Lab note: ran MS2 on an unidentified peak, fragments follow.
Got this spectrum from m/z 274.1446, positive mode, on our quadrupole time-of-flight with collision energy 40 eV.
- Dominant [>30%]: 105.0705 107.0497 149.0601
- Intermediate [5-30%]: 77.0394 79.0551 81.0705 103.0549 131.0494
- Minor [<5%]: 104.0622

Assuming [M+H]+, subtracting the adduct gives 274.1446 - 1.0073 = 273.1373 Da for the neutral.
14 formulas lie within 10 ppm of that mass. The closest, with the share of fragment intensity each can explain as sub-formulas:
C9H19N7OS +0.5 ppm, 96%
C16H19NO3 +3.0 ppm, 100%
C10H20N5O2P +6.8 ppm, 96%
C9H16FN7O2 +8.7 ppm, 96%
Since C16H19NO3 explains more fragment intensity than any rival, it was chosen (+3.0 ppm, RDBE 8).
Assigned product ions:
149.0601 C9H9O2+, loss of C7H11NO
131.0494 C9H7O+, loss of C7H13NO2
107.0497 C7H7O+, loss of C9H13NO2
105.0705 C8H9+, loss of C8H11NO3
103.0549 C8H7+, loss of C8H13NO3
79.0551 C6H7+, loss of C10H13NO3
77.0394 C6H5+, loss of C10H15NO3; phenyl
Possible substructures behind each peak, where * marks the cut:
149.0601 *Cc1ccc(CC(=O)O)cc1
131.0494 *Cc1ccc(CC(*)=O)cc1
107.0497 *C(=O)C1CC=CCC1
105.0705 *Cc1ccc(C*)cc1
These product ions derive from C1=CCC(C(=O)NCc2ccc(CC(=O)O)cc2)CC1, molecular formula C16H19NO3.
Exact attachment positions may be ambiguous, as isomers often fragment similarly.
